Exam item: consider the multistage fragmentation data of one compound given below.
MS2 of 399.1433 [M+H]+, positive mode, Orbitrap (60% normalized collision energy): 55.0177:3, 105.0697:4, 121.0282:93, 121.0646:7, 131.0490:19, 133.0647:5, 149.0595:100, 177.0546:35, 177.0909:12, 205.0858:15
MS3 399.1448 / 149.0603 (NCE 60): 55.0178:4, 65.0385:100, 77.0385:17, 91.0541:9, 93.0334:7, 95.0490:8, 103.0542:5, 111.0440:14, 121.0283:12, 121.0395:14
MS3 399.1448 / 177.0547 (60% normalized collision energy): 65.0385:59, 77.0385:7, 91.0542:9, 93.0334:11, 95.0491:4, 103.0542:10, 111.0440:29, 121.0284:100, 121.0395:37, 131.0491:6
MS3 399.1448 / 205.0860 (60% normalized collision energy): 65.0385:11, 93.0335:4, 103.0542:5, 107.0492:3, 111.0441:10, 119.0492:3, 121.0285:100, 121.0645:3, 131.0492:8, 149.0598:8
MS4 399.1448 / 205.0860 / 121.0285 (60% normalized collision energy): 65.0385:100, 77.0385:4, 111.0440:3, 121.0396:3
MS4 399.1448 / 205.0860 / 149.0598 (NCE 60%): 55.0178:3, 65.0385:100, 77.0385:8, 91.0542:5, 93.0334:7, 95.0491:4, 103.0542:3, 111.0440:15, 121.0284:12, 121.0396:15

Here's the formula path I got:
C22H23O7+, minus C13H14O5 gives C9H9O2+
C22H23O7+, minus C12H14O4 gives C10H9O3+
C22H23O7+, minus C10H10O4 gives C12H13O3+, minus C5H8O gives C7H5O2+
C22H23O7+, minus C10H10O4 gives C12H13O3+, minus C3H4O gives C9H9O2+
Best-fit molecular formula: C22H22O7. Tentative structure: C1COc2cc(C(=O)COC(=O)CCC(=O)c3ccc(OCC)cc3)ccc2O1.
